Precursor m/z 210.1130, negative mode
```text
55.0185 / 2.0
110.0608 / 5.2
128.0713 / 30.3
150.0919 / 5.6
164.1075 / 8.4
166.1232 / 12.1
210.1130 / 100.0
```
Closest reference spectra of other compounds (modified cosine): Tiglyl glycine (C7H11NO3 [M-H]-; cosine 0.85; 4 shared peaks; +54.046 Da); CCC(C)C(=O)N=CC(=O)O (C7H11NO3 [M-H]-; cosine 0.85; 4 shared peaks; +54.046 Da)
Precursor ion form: [M-H]-
Monoisotopic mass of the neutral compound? 211.1208
Candidate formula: C11H17NO3
Top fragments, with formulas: 166.1232 C10H16NO-, 164.1075 C10H14NO-, 128.0713 C6H10NO2-
Which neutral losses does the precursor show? CO2 (carbon dioxide) to 166.1232; CH2O2 (formic acid (or H2O + CO)) to 164.1075
Key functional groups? carboxylic acid; amide; piperidine
Structure, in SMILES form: CC1CC1C(=O)N1CCCCC1C(=O)O
Instrument: Orbitrap ID-X
Collision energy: NCE 30%
